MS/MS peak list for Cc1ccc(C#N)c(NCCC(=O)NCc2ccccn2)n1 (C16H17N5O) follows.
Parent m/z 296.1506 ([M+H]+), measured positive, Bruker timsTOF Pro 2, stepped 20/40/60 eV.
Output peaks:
(90.034, 0.11),
(92.050, 0.50),
(109.076, 0.38),
(117.045, 0.18),
(119.061, 0.14),
(121.077, 0.03),
(134.072, 0.22),
(145.077, 0.27),
(146.072, 1.00),
(163.087, 0.79),
(188.082, 0.17),
(296.151, 0.31)
